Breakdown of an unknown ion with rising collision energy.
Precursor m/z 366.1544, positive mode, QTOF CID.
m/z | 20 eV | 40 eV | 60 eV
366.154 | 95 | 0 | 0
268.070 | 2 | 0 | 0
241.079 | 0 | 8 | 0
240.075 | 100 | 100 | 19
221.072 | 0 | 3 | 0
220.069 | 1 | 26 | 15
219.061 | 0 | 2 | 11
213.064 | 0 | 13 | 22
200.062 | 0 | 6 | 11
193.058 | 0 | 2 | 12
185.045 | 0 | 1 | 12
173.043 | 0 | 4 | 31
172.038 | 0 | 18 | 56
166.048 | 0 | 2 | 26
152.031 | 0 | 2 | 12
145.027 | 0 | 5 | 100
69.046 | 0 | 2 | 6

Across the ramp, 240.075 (C11H9F3N3+) is the base peak at the low end and 145.027 (C7H4F3+) at the high end.
Adduct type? [M+H]+
What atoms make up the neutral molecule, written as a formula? C17H18F3N5O
Identify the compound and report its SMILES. CCCCc1noc(CNc2cnn(-c3cccc(C(F)(F)F)c3)c2)n1
Library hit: N-[(3-butyl-1,2,4-oxadiazol-5-yl)methyl]-1-[3-(trifluoromethyl)phenyl]-1H-pyrazol-4-amine
